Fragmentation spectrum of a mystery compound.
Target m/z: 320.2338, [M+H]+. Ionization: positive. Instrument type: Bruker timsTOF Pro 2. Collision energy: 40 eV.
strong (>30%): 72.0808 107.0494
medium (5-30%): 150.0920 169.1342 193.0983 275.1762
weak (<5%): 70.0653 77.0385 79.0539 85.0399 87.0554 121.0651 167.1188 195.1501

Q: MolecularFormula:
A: C18H29N3O2
Q: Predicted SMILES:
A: CN(C)CCN(Cc1cccc(O)c1)C(=O)NCC1CCCC1
